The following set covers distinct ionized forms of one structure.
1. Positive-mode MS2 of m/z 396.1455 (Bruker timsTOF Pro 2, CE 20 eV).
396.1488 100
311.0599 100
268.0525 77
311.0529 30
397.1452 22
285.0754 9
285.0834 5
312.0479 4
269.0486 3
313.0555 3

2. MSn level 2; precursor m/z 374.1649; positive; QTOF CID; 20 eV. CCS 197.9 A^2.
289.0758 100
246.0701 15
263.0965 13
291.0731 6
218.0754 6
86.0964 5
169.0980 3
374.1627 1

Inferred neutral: 373.1563 from 396.1455 as [M+Na]+; 373.1576 from 374.1649 as [M+H]+
FORMULA: C18H23N5O2S
FRAGMENTS: from the [M+H]+ precursor, 289.0758 C13H13N4O2S+; 263.0965 C12H15N4OS+; 246.0701 C12H12N3OS+; 218.0754 C11H12N3S+; 86.0964 C5H12N+
SMILES: CCc1ccc(-c2nnc(SCC(=O)NC(=O)NC3CCCC3)[nH]2)cc1
